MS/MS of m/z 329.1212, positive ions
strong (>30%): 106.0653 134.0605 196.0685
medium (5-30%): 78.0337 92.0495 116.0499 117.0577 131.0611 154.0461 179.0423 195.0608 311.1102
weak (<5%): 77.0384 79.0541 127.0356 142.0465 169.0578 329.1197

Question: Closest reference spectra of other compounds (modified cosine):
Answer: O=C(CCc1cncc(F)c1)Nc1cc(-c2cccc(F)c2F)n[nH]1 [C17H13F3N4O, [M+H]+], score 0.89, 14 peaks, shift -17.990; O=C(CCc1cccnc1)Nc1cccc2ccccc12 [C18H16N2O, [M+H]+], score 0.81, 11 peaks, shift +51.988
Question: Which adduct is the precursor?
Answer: [M+H]+
Question: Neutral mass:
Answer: 328.1136
Question: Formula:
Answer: C17H14F2N4O
Question: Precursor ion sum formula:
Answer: C17H15F2N4O+
Question: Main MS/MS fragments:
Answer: 196.0685 C9H8F2N3+; 134.0605 C8H8NO+; 106.0653 C7H8N+
Question: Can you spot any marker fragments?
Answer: 77.0384 = phenyl
Question: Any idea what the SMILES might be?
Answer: Fc1c(F)cccc1-c1cc(NC(=O)CCc2cccnc2)[nH]n1
Question: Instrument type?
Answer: Bruker timsTOF Pro 2
Question: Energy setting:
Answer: 40 eV
Question: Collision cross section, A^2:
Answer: 183.8
